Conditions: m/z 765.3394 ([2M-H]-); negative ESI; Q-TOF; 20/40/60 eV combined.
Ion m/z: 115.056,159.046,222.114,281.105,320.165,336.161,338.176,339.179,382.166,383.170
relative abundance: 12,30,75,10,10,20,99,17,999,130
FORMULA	C22H25NO5
FRAGMENTS	382.166 C22H24NO5-; 338.176 C21H24NO3-; 222.114 C12H16NO3-; 159.046 C10H7O2-
SMILES	COc1cc(C(=O)NC2(C(=O)O)Cc3ccccc3C2)ccc1OCC(C)C
